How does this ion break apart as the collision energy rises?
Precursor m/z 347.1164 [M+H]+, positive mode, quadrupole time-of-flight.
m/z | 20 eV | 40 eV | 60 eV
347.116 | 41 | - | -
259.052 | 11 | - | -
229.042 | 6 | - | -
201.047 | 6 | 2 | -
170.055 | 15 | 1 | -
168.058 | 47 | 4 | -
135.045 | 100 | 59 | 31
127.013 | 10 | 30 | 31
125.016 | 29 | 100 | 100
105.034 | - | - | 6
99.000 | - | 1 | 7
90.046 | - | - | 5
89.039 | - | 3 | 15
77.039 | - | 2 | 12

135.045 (C8H7O2+) dominates at low energy and 125.016 (C7H6Cl+) at high energy.
{"formula": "C18H19ClN2O3", "smiles": "CN(CC(=O)NCc1ccc2c(c1)OCO2)Cc1ccc(Cl)cc1"}
